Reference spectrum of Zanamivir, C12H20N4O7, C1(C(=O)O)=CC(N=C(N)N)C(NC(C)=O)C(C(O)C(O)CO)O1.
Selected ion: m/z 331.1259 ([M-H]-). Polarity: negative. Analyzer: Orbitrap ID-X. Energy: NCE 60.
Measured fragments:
Big peaks, >30%: 58.0294	96.0451	108.0451	41.9981	59.0134	98.0607	94.0407	126.0557	41.0029
Mid-size peaks, 5-30%: 110.0608	81.0340	120.0450	84.0451	41.0141	138.0555	82.0293	122.0609	57.0341	94.0295	43.0185
